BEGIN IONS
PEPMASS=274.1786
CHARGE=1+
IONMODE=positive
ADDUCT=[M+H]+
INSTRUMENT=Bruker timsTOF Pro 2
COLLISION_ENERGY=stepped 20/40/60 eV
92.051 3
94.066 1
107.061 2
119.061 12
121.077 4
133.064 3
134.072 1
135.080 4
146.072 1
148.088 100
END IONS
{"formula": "C13H19N7", "groups": "tertiary amine; pyrimidine", "smiles": "CCCCn1nnnc1CN1CCc2cncnc2C1", "name": "1-butyl-5-({5H,6H,7H,8H-pyrido[3,4-d]pyrimidin-7-yl}methyl)-1H-1,2,3,4-tetrazole"}
